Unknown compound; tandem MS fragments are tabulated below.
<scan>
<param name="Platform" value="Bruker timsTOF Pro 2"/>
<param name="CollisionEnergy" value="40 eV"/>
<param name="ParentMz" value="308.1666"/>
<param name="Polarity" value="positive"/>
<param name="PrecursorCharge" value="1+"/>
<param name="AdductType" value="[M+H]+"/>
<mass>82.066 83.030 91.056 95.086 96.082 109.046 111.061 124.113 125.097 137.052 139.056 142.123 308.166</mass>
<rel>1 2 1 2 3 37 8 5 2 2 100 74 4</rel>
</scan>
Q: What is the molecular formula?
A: C17H22FNO3
Q: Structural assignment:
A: COc1ccc(F)cc1CC(=O)N1CCC2(CCCOC2)C1
